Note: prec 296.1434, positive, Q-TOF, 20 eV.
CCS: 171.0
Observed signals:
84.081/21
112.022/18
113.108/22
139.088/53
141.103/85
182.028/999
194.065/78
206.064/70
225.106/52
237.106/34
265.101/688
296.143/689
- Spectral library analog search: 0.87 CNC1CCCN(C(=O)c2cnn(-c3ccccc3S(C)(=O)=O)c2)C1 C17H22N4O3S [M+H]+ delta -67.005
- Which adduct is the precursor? [M+H]+
- Write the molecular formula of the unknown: C14H21N3O2S
- Tentative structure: C1(NC)CCCN(C(=O)c2ccc(CNC(C)=O)s2)C1
